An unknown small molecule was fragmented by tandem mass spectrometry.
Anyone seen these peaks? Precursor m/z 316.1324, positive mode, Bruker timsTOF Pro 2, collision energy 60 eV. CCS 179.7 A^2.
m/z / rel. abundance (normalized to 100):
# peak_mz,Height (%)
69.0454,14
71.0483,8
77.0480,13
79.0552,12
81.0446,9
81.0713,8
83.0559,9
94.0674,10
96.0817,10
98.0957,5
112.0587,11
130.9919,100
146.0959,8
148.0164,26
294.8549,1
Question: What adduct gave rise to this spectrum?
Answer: [M+H]+
Question: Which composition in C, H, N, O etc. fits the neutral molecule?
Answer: C13H21N3O4S
Question: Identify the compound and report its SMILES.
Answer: O=S(=O)(NC1CCC(O)CC1)c1cnn(C2CCOC2)c1
Question: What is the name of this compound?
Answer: 1-(oxolan-3-yl)-N-[(1r,4r)-4-hydroxycyclohexyl]-1H-pyrazole-4-sulfonamide
